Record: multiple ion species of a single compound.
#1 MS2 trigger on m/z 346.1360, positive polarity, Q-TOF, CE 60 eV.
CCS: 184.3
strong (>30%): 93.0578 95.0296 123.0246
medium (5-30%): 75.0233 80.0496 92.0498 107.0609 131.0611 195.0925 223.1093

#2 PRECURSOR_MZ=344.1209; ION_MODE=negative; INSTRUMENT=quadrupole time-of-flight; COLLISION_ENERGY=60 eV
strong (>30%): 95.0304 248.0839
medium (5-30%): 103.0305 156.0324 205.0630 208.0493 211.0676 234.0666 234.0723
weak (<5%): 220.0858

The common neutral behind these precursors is 345.1287 from 346.1360 as [M+H]+; 345.1282 from 344.1209 as [M-H]-.
Formula	C21H16FN3O
Fragments	from the [M-H]- precursor, 248.0839 C15H10N3O-; 234.0666 C14H8N3O-; 220.0858 C14H10N3-; 156.0324 C9H4N2O-; 95.0304 C6H4F-
Smiles	c1(C)cccn2c(NC(=O)c3ccc(F)cc3)c(-c3ccccc3)nc12
